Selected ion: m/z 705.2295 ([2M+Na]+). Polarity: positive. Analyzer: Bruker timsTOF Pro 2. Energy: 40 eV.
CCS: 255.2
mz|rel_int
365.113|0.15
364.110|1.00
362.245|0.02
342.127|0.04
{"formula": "C18H19N3O2S"}
